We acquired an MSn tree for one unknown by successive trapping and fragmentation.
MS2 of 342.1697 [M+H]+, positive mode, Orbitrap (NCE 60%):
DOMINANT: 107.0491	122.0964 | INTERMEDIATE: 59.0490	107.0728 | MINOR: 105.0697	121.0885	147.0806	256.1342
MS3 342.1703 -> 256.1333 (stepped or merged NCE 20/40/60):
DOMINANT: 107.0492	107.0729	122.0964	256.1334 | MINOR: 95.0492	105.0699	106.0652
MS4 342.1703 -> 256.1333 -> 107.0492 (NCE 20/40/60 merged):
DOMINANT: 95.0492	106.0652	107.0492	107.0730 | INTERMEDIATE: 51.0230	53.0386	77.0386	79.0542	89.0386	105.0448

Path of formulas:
C20H24NO4+ -(C4H6O2)-> C16H18NO2+ -(C9H11NO)-> C7H7O+
Formula	C20H23NO4
Class	Benzenoids > Benzene and substituted derivatives > Phenoxyacetic acid derivatives
Smiles	Cc1cc(C)cc(NC(=O)Cc2ccc(OC(C)(C)C(=O)O)cc2)c1
Name	Efaproxiral
